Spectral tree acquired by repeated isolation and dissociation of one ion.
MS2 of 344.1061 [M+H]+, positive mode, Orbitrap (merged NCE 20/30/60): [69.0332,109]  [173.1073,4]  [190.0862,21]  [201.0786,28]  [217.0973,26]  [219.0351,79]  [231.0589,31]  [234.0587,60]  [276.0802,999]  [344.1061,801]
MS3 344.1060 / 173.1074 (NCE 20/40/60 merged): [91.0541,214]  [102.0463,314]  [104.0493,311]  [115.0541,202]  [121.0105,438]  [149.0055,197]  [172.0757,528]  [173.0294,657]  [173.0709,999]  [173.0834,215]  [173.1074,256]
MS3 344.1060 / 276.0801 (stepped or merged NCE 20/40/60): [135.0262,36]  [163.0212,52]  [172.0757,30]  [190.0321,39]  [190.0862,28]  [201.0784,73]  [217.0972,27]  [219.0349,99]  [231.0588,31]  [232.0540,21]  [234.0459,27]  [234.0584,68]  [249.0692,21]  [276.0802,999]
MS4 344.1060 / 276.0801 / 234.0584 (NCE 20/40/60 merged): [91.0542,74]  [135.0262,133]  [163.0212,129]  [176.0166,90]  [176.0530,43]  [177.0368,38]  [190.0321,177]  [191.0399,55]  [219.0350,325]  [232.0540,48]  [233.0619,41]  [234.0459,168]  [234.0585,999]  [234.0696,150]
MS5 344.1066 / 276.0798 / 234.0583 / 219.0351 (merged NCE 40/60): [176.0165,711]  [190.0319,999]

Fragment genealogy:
C17H18N3O3S+, minus C4H4O gives C13H14N3O2S+, minus CH2N2 gives C12H12NO2S+, minus CH3 gives C11H9NO2S+
1. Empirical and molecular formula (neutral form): C17H17N3O3S
2. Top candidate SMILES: Cc1sc(NC(=O)C2CC2)nc1-c1ccc2c(c1)N(C)C(=O)CO2
